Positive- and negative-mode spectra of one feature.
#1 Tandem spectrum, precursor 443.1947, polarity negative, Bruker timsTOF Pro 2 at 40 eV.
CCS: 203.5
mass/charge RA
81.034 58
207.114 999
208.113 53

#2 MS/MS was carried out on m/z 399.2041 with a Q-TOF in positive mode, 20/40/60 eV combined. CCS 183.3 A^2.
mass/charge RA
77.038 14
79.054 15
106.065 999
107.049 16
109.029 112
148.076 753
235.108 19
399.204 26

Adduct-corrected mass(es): 398.1965 from 443.1947 as [M+HCOO]-; 398.1968 from 399.2041 as [M+H]+.
Question: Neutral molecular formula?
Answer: C21H26N4O4
Question: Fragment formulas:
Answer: from the [M+H]+ precursor, 148.076 C9H10NO+; 109.029 C6H5O2+; 106.065 C7H8N+
Question: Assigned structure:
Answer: CC(=O)Nc1ccc(CNC(=O)N2CCC(NC(=O)c3ccoc3C)CC2)cc1
Question: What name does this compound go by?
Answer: N-[(4-acetamidophenyl)methyl]-4-(2-methylfuran-3-amido)piperidine-1-carboxamide
